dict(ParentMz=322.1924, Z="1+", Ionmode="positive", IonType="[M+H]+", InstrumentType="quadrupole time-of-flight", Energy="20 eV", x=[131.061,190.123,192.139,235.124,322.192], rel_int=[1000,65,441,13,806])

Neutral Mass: 321.1841
Formula: C20H23N3O
Precursor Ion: C20H24N3O+
Groups: tertiary amine, benzene ring, morpholine, pyrazole
Smiles: CC1COC(c2ccccc2)C(C)N1Cc1ccc2cn[nH]c2c1
